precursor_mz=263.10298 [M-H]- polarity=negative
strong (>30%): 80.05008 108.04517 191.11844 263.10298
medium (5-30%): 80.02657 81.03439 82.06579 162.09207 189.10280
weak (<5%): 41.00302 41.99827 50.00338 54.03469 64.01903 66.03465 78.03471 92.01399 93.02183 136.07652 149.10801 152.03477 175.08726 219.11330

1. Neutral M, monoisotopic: 264.1110
2. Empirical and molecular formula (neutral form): C13H16N2O4
3. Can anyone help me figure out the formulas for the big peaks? 191.11844 C11H15N2O-; 189.10280 C11H13N2O-; 108.04517 C6H6NO-; 93.02183 C5H3NO-; 82.06579 C5H8N-; 81.03439 C5H5O-; 80.05008 C5H6N-; 80.02657 C5H4O-
4. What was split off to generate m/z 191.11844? C2O3
5. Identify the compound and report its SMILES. O=C(O)C1CCCCN1C(=O)c1ccn(C)c(=O)c1
6. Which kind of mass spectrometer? Orbitrap ID-X, MSn scans merged into one pseudo-MS2
7. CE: NCE 20/30/40/60 merged
